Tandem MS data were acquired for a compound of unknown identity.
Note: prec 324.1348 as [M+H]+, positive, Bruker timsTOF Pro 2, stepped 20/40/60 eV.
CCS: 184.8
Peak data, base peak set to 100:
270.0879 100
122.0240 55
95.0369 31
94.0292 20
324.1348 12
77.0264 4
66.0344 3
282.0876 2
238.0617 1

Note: [M+H]+ assumed; M = 324.1348 - 1.0073 = 323.1275 Da.
Accurate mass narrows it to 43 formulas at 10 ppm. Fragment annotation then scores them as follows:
C11H17N9OS -0.5 ppm, 100%
C18H17N3O3 +1.6 ppm, 100%
C16H22NO4P -3.5 ppm, 100%
C17H22ClNO3 -4.0 ppm, 100%
Tied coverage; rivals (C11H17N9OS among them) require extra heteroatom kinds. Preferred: C18H17N3O3, +1.6 ppm, RDBE 12.
How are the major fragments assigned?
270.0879 C14H12N3O3+, loss of C4H6
95.0369 C5H5NO+, loss of C13H13N2O2
94.0292 C5H4NO+, loss of C13H14N2O2
77.0264 C5H3N+, loss of C13H15N2O3
Everything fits 2-cyclobutoxy-4-[3-(2-methoxyphenyl)-1,2,4-oxadiazol-5-yl]pyridine, C18H17N3O3, SMILES COc1ccccc1-c1noc(-c2ccnc(OC3CCC3)c2)n1.
